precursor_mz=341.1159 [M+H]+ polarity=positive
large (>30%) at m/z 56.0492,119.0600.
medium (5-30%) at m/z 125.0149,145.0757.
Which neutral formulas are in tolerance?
C9H18F5N4O2P (-0.4 ppm), C17H17N4O2P (-0.8 ppm), C9H21N6O4PS (+1.1 ppm), C18H17ClN4O (-1.4 ppm), C13H17ClF4N4 (+2.5 ppm); 39 CHNOPSFCl formulas within 5 ppm
Predicted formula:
C18H17ClN4O
Main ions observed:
125.0149 C7H6Cl+; 119.0600 C7H7N2+; 56.0492 C3H6N+
Best-matching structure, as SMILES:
O=C(NCc1ccc(Cl)cc1)N1CC(n2cnc3ccccc32)C1
Which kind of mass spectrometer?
Orbitrap ID-X
Which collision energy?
NCE 60%
